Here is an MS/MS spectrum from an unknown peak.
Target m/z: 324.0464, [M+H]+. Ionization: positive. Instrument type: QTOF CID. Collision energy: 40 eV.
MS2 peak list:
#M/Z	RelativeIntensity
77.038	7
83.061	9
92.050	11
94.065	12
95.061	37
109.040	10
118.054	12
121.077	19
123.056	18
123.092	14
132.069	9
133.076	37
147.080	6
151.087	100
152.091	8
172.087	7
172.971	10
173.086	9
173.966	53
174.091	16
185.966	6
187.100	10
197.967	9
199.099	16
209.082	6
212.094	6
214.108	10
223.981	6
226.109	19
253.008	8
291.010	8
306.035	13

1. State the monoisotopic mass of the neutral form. 323.0382
2. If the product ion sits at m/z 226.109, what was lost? BrH3O
3. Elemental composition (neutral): C12H14BrN5O
4. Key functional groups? aniline nitrogen, pyrazole, pyrimidine, aryl bromide
5. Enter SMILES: Cn1nccc1C1OCCC1Nc1ncncc1Br
6. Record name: 5-bromo-N-[(2S,3S)-2-(1-methyl-1H-pyrazol-5-yl)oxolan-3-yl]pyrimidin-4-amine
